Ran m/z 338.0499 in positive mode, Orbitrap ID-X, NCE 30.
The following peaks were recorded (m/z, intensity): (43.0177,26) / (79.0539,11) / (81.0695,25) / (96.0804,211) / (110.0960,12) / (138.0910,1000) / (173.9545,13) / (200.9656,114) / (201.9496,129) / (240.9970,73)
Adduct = [M+H]+
Formula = C14H16BrN3O2
Name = 5-bromo-N-[2-(3,5-dimethyl-1,2-oxazol-4-yl)propan-2-yl]pyridine-2-carboxamide
Smiles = Cc1noc(C)c1C(C)(C)NC(=O)c1ccc(Br)cn1
